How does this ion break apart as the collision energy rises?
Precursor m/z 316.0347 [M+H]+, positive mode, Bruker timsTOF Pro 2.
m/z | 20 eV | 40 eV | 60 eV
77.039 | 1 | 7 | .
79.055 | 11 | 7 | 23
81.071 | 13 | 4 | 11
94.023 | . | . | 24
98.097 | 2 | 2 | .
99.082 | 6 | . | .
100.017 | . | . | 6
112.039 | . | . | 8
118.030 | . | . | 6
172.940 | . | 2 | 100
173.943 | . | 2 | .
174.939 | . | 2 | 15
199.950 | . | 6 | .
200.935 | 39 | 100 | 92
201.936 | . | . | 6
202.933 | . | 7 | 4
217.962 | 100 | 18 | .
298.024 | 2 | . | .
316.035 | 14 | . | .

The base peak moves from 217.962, C7H6BrFNO+, at the lowest energy to 172.940, C6H3BrF+, at the highest.
1. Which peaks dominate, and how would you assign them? 217.962 C7H6BrFNO+; 200.935 C7H3BrFO+; 172.940 C6H3BrF+; 94.023 C6H3F+; 81.071 C6H9+
2. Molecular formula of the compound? C13H15BrFNO2
3. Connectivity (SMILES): O=C(NC(CCO)C1CC1)c1c(F)cccc1Br
